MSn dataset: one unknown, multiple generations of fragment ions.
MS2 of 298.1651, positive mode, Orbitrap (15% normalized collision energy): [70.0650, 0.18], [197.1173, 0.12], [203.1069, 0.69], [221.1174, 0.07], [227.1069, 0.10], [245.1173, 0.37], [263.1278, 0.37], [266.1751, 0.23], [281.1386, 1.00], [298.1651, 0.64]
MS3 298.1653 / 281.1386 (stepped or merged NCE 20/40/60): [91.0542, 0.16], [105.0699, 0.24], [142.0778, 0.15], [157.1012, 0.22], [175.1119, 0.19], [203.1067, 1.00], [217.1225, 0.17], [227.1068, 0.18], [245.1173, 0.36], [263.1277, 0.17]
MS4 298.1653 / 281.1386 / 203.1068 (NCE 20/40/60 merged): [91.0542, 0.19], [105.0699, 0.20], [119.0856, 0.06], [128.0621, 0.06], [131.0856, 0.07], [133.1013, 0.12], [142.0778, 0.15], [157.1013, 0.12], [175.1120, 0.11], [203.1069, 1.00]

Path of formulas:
C15H24NO5+, minus H3N gives C15H21O5+, minus C2H6O3 gives C13H15O2+
Ion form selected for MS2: [M+NH4]+
Provide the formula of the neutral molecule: C15H20O5
Write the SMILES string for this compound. C=C1C(=O)OC2C1CCC(C)C1(CCC(=O)O1)C2(C)O
